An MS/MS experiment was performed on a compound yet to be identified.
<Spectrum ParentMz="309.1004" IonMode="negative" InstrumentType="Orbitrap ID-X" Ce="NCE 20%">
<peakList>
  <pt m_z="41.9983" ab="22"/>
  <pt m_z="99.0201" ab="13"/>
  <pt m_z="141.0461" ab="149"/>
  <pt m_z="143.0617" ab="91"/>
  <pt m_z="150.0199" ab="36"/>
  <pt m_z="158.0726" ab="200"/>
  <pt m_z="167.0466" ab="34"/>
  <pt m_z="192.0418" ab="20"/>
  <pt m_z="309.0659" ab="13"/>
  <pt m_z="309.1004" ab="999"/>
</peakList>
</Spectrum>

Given [M-H]-, one obtains M = 309.1004 + 1.0073 = 310.1077 Da.
Entry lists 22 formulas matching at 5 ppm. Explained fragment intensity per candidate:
C13H15FN4O4 -0.2 ppm, 100%
C8H16ClFN8O2 +2.6 ppm, 88%
C16H14N4O3 +3.5 ppm, 100%
C14H16F2N4S +4.2 ppm, 94%
Tied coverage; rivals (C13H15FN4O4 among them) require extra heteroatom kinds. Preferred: C16H14N4O3, +3.5 ppm, RDBE 12.
Assigned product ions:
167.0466 C7H7N2O3-, loss of C9H6N2
158.0726 C9H8N3-, loss of C7H5NO3
150.0199 C7H4NO3-, loss of C9H9N3
143.0617 C9H7N2-, loss of C7H6N2O3
141.0461 C9H5N2-, loss of C7H8N2O3
Matched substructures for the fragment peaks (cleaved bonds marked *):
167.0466 *NC(=O)CNC(=O)c1ccco1
158.0726 *NN=Cc1c[nH]c2ccccc12
150.0199 *C(=O)CNC(=O)c1ccco1
143.0617 *N=Cc1c[nH]c2ccccc12
So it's O=C(CNC(=O)c1ccco1)NN=Cc1c[nH]c2ccccc12, which fits C16H14N4O3.
